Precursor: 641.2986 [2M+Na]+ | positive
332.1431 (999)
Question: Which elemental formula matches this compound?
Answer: C17H21F2NO2
Question: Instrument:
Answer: Bruker timsTOF Pro 2
Question: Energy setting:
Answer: 20 eV
Question: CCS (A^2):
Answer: 249.2
